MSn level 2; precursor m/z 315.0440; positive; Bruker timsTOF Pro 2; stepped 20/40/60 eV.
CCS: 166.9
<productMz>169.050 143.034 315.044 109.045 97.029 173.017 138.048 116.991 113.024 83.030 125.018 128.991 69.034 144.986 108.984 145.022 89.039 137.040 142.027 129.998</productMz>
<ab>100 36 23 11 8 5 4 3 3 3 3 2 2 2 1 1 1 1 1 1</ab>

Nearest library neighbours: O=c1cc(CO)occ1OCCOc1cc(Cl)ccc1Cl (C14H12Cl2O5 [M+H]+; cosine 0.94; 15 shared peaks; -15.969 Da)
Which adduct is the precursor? [M+H]+
Which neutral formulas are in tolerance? C14H12ClFO5 (+3.2 ppm), C10H11ClN6O2S (+4.6 ppm), C8H13ClFN4O4P (+6.5 ppm); 85 CHNOPSFCl formulas within 10 ppm
Elemental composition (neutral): C14H12ClFO5
Assign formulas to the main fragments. 173.017 C8H7ClFO+, 143.034 C6H7O4+, 109.045 C7H6F+
Informative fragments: 109.045 = fluorobenzyl
Deduced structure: O=c1cc(CO)occ1OCCOc1ccc(F)cc1Cl
